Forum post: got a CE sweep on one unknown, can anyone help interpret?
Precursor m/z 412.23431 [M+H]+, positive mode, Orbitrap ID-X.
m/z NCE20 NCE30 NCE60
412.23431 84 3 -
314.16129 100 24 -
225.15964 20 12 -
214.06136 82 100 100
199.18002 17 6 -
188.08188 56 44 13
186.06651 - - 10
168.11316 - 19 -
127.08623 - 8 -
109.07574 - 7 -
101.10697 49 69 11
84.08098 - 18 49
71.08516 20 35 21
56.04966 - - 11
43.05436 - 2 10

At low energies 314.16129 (C16H20N5O2+) dominates the spectrum; 214.06136 (C11H8N3O2+) does so at high energies.
FRAGMENTS	314.16129 C16H20N5O2+; 225.15964 C12H21N2O2+; 214.06136 C11H8N3O2+; 199.18002 C11H23N2O+; 188.08188 C10H10N3O+; 101.10697 C5H13N2+; 84.08098 C5H10N+; 71.08516 C5H11+
FORMULA	C22H29N5O3
SMILES	CCC(CC)C(=O)N1CCC(NC(=O)Nc2ccc(Oc3cccnc3)nc2)CC1
